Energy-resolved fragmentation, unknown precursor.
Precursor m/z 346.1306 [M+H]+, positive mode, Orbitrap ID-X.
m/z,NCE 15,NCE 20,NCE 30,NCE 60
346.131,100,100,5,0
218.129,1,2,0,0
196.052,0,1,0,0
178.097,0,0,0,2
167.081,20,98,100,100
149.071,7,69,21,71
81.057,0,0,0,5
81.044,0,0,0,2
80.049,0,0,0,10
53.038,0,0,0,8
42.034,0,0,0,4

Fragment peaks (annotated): 149.071 C8H9N2O+
What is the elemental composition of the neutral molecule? C18H20ClN3O2
Inferred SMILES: Cn1nc(C(=O)N2CCC(Oc3ccccc3Cl)C2)cc1C1CC1
